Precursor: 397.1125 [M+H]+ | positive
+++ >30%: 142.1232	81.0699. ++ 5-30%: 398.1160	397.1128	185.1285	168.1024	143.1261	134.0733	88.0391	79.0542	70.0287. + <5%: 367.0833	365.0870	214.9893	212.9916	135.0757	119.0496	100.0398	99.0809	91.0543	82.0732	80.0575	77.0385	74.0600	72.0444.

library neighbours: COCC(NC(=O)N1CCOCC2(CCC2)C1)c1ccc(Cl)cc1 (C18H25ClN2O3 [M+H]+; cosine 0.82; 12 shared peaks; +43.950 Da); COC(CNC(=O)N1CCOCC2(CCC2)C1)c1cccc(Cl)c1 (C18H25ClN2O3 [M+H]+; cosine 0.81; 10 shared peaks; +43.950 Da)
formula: C18H25BrN2O3
fragments: 185.1285 C9H17N2O2+, 168.1024 C9H14NO2+, 142.1232 C8H16NO+, 134.0733 C9H10O+, 88.0391 C3H6NO2+, 81.0699 C6H9+, 79.0542 C6H7+, 70.0287 C3H4NO+
diagnostic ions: 91.0543 = benzyl/tropylium, 77.0385 = phenyl
smiles: C(COC)(NC(=O)N1CCOCC2(CCC2)C1)c1cccc(Br)c1
instrument: Bruker timsTOF Pro 2
collision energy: 20/40/60 eV combined
ccs: 186.9
